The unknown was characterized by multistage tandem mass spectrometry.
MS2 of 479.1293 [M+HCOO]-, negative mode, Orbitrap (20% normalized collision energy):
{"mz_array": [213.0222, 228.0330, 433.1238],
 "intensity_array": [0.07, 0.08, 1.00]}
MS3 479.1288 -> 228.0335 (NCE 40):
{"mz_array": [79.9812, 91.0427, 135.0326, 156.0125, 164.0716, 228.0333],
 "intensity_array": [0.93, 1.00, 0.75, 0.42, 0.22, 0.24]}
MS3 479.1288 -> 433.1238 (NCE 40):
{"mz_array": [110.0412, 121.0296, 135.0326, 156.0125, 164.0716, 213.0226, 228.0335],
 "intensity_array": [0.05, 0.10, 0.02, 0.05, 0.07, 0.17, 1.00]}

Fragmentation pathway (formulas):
C22H24FN2O7S- -(C13H14FNO3)-> C9H10NO4S-
C22H24FN2O7S- -(CH2O2)-> C21H22FN2O5S-
Formula	C21H23FN2O5S
Smiles	CCOC(=O)c1cccc(S(=O)(=O)N2CCC(C(=O)Nc3ccc(F)cc3)CC2)c1
